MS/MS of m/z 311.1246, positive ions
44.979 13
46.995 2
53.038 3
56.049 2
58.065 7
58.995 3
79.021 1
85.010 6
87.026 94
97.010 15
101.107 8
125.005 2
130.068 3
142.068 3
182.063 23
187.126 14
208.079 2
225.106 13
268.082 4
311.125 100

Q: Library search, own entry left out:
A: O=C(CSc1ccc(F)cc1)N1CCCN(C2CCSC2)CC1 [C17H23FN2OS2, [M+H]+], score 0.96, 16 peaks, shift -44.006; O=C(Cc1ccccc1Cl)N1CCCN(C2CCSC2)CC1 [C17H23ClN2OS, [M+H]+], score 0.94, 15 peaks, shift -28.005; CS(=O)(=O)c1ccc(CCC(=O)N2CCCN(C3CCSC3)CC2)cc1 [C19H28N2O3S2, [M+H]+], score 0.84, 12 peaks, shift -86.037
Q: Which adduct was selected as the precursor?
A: [M+H]+
Q: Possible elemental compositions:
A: C15H22N2OS2 (-0.1 ppm), C10H15ClN10 (+1.1 ppm), C14H24ClFO2S (+1.2 ppm), C12H23O7P (-2.6 ppm), C13H23ClO6 (-3.2 ppm); 23 CHNOPSFCl formulas within 5 ppm
Q: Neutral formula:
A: C15H22N2OS2
Q: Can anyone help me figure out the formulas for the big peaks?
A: 225.106 C11H17N2OS+, 187.126 C9H19N2S+, 182.063 C9H12NOS+, 97.010 C5H5S+, 87.026 C4H7S+
Q: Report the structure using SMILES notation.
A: O=C(Cc1ccsc1)N1CCCN(C2CCSC2)CC1
Q: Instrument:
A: Orbitrap ID-X
Q: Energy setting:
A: merged NCE 20/30/60
